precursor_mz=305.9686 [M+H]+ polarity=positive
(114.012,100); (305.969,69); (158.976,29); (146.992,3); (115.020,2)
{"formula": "C10H9Cl2N3S2", "fragments": "158.976 C7H5Cl2+, 146.992 C3H5N3S2+, 114.012 C3H4N3S+", "smiles": "Nc1nnc(CSCc2ccc(Cl)cc2Cl)s1", "instrument": "Orbitrap ID-X", "collision_energy": "20% (normalized)"}
